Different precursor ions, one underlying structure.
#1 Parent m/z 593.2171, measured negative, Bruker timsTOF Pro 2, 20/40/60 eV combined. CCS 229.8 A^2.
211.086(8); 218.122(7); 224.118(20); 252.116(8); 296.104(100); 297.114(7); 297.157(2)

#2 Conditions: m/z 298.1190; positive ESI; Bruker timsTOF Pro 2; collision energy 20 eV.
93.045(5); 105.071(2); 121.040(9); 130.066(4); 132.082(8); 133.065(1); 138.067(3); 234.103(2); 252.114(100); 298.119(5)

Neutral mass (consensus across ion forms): 297.1122 from 593.2171 as [2M-H]-; 297.1117 from 298.1190 as [M+H]+
FORMULA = C16H15N3O3
FRAGMENTS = from the [2M-H]- precursor, 296.104 C16H14N3O3-; 252.116 C15H14N3O-; 224.118 C14H14N3-; 211.086 C13H11N2O-
SMILES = Cc1cnc(C(=O)N2Cc3ccccc3CC2C(=O)O)cn1
